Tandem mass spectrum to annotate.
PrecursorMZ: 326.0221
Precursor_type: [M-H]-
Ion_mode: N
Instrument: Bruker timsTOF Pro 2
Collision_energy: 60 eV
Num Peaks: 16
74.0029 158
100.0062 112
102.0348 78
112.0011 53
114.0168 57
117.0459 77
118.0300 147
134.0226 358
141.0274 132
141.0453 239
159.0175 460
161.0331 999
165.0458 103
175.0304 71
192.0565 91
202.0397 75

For [M-H]- the neutral molecule weighs 326.0221 + 1.0073 = 327.0294.
Searched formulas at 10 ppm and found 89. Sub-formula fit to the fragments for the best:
C13H8F3N3O2S +1.4 ppm, 98%
C11H11ClN5O3P +1.8 ppm, 100%
C10H9F4N3O3S -2.1 ppm, 100%
C9H10N7O3PS -3.0 ppm, 100%
C10H7ClFN7O3 +3.3 ppm, 100%
NOTE: C13H8F3N3O2S and C11H11ClN5O3P tie on coverage -> reporting C13H8F3N3O2S (+1.4 ppm, RDBE 10)
Which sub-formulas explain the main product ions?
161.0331 C6H4F3N2-, loss of C7H3NO2S
159.0175 C6H2F3N2-, loss of C7H5NO2S
141.0274 C6H3F2N2-, loss of C7H4FNO2S
102.0348 C7H4N-, loss of C6H3F3N2O2S
74.0029 C5N-, loss of C8H7F3N2O2S
Fragment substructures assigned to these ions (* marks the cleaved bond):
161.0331 *Nc1cc(C(F)(F)F)ccn1
159.0175 *Nc1cc(C(F)(F)F)ccn1
102.0348 *c1cccc(C#N)c1
74.0029 *c1ccnc(*)c1
Note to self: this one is N#Cc1cccc(S(=O)(=O)Nc2cc(C(F)(F)F)ccn2)c1, C13H8F3N3O2S.
